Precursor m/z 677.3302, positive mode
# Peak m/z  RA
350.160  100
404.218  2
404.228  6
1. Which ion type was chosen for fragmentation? [2M+Na]+
2. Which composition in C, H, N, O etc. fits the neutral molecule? C17H21N5O2
3. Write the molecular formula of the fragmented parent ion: C34H42N10NaO4+
4. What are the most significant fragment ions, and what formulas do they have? 350.160 C17H21N5NaO2+
5. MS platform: Bruker timsTOF Pro 2
6. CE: 40 eV
7. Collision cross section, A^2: 257.9
